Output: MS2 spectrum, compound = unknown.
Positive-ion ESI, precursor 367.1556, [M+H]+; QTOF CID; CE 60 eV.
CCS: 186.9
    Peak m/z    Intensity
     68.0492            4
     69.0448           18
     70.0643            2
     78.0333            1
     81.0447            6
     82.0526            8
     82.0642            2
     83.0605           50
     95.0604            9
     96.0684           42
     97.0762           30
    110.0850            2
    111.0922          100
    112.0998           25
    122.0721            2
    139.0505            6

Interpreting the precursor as [M+H]+ gives M = 367.1556 - 1.0073, i.e. 366.1483 Da.
Only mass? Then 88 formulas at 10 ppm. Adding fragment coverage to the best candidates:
C15H20ClFN8 -0.1 ppm, 100%
C10H17F3N10O2 -1.3 ppm, 100%
C13H16F2N10O +1.8 ppm, 100%
C15H22N6O3S +2.5 ppm, 100%
C11H22N6O8 -4.3 ppm, 100%
C15H22N6O3S and C11H22N6O8 explain the fragments about equally well. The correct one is C15H22N6O3S (+2.5 ppm, RDBE 8).
Can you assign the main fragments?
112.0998 C6H12N2+, loss of C9H11N4O3S
111.0922 C6H11N2+, loss of C9H12N4O3S
97.0762 C5H9N2+, loss of C10H14N4O3S
96.0684 C5H8N2+, loss of C10H15N4O3S
95.0604 C5H7N2+, loss of C10H16N4O3S
83.0605 C4H7N2+, loss of C11H16N4O3S
69.0448 C3H5N2+, loss of C12H18N4O3S
Parts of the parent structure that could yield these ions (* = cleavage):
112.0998 *C1CN(*)CCN1CC
111.0922 *C1CN(*)CCN1CC
97.0762 *CC(*)c1ncc[nH]1
96.0684 *CC(*)c1ncc[nH]1
Result: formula C15H22N6O3S, SMILES CCN1CCN(S(=O)(=O)c2cc(C(N)=O)n(C)c2)CC1c1ncc[nH]1
